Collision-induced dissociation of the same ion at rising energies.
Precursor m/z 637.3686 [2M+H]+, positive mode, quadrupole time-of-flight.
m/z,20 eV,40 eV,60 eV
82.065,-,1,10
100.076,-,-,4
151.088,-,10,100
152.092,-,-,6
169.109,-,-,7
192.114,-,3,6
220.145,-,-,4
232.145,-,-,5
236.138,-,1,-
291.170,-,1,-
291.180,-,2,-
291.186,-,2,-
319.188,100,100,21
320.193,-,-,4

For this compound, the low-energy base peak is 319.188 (C15H23N6O2+) and the high-energy base peak is 151.088 (C8H11N2O+).
Q: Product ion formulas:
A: 319.188 C15H23N6O2+; 151.088 C8H11N2O+; 82.065 C5H8N+
Q: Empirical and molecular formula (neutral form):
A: C15H22N6O2
Q: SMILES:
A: CC(C)(C)c1cc(C(=O)N2CCC(O)(Cn3ccnn3)C2)[nH]n1
